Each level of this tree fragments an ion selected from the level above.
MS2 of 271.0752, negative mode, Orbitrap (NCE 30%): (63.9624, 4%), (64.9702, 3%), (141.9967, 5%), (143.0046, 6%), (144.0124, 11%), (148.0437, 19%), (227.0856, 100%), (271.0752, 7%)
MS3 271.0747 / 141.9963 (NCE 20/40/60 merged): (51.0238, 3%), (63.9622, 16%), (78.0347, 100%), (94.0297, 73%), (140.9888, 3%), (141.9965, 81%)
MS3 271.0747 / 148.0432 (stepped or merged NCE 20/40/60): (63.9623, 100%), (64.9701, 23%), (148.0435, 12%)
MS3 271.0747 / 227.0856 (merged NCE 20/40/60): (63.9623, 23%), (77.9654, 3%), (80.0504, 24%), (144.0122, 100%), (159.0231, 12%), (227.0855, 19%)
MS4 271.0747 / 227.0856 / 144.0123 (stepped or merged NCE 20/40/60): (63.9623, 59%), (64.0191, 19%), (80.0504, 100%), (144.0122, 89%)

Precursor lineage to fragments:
C11H15N2O4S-, minus C6H11NO2 gives C5H4NO2S-
C11H15N2O4S-, minus C6H5NO2 gives C5H10NO2S-
C11H15N2O4S-, minus CO2 gives C10H15N2O2S-, minus C5H9N gives C5H6NO2S-
What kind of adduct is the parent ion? [M-H]-
Formula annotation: C11H16N2O4S
What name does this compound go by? 1-methyl-4-(piperidine-1-sulfonyl)-1H-pyrrole-2-carboxylic acid
Identify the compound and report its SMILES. c1c(S(=O)(=O)N2CCCCC2)cn(C)c1C(=O)O
